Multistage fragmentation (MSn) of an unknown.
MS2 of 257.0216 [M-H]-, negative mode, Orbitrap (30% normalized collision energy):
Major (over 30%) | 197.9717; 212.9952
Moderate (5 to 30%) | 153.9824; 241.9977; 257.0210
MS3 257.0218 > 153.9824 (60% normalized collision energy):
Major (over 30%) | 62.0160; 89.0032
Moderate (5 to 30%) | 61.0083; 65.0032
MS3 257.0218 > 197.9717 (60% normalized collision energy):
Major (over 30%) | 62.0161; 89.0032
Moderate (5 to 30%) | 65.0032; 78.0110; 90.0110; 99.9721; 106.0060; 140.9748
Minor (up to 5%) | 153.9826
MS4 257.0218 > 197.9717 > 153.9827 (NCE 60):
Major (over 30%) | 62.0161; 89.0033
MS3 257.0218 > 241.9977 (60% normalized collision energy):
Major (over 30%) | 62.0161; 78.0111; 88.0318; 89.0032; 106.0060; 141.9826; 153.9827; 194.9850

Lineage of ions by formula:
C11H10ClO5- -(C4H7O3)-> C7H3ClO2-
C11H10ClO5- -(C3H7O)-> C8H3ClO4- -(CO2)-> C7H3ClO2-
C11H10ClO5- -(CH3)-> C10H7ClO5-
Neutral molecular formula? C11H11ClO5. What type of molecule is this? 2-benzopyrans. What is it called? 4-hydroxy-6-methoxy-7-chloromellein. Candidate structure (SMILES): c12c(cc(OC)c(Cl)c1O)C(O)C(C)OC2=O.
